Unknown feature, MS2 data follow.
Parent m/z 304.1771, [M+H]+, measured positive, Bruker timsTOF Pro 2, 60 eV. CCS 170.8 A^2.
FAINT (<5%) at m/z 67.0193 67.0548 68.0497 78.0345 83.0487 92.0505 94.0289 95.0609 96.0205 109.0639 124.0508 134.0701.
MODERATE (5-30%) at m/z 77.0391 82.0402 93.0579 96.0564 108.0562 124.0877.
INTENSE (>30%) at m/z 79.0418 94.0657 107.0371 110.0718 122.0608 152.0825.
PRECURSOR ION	C15H22N5O2+
FRAGMENTS	152.0825 C7H10N3O+; 122.0608 C7H8NO+; 110.0718 C5H8N3+; 94.0657 C6H8N+; 79.0418 C5H5N+
FORMULA	C15H21N5O2
GROUPS	amide
SMILES	CCc1[nH]ccc1C(=O)N(C)CC1OCCC1c1ncn[nH]1
